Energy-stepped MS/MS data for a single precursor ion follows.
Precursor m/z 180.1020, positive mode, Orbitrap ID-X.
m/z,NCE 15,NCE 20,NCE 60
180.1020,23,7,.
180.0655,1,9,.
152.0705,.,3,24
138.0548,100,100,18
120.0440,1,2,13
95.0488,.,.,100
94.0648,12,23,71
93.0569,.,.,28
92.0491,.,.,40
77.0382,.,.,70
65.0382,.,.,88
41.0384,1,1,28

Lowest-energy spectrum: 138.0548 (C7H8NO2+) on top. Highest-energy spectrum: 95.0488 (C6H7O+) on top.
Adduct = [M+H]+
Fragments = 152.0705 C8H10NO2+; 138.0548 C7H8NO2+; 120.0440 C7H6NO+; 95.0488 C6H7O+; 94.0648 C6H8N+; 93.0569 C6H7N+; 92.0491 C6H6N+; 77.0382 C6H5+
Formula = C10H13NO2
Smiles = OC(=O)c1cccc(NC(C)C)c1
